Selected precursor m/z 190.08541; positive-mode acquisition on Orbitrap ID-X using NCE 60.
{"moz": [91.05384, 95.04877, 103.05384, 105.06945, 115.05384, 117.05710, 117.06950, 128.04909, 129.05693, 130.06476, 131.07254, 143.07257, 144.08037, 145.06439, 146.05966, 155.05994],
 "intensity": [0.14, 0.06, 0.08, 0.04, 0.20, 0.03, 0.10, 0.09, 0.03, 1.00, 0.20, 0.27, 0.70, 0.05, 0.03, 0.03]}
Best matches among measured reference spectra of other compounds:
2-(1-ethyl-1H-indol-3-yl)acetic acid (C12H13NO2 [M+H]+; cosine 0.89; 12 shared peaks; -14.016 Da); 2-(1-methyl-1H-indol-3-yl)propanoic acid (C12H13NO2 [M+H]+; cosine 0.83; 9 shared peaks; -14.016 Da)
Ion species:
[M+H]+
If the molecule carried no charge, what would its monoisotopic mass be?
189.0790
Which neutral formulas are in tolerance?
C6H12ClN5 (+0.1 ppm), C6H11F4NO (+2.4 ppm), C11H11NO2 (-4.5 ppm)
Formula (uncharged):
C11H11NO2
State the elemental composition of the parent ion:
C11H12NO2+
Assigned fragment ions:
146.05966 C9H8NO+, 144.08037 C10H10N+, 143.07257 C10H9N+, 131.07254 C9H9N+, 130.06476 C9H8N+, 128.04909 C9H6N+, 115.05384 C9H7+
What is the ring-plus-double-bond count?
7
Molecular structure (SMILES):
Cc1cc2ccccc2n1CC(=O)O
